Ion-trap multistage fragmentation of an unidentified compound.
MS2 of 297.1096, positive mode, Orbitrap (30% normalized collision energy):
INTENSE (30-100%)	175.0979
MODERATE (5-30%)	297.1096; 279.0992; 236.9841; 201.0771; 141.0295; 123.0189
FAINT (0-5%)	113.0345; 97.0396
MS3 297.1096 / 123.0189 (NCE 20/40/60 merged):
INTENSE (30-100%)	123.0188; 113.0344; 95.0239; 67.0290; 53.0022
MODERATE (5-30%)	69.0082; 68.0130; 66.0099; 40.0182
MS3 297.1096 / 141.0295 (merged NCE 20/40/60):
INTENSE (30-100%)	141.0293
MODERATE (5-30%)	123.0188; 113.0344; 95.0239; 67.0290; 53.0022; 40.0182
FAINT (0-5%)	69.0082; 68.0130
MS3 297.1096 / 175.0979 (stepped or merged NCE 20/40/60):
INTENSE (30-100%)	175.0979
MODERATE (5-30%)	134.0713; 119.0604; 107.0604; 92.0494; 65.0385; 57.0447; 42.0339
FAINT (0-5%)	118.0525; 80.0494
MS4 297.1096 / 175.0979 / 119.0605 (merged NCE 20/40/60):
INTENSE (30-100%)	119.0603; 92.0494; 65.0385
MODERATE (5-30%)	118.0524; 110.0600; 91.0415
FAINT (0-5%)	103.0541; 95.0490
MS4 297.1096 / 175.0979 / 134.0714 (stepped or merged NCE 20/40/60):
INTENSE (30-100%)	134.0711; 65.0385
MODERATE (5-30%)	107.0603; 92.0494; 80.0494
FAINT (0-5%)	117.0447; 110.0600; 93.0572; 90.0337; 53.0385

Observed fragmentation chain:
C14H13N6O2+, minus C9H10N4 gives C5H3N2O2+
C14H13N6O2+, minus C5H2N2O2 gives C9H11N4+, minus C2H4N2 gives C7H7N2+
C14H13N6O2+, minus C5H2N2O2 gives C9H11N4+, minus C2H3N gives C7H8N3+
adduct	[M+H]+
formula	C14H12N6O2
smiles	Cc1nc(-c2cccc(NC(=O)c3ccc(=O)[nH]n3)c2)n[nH]1
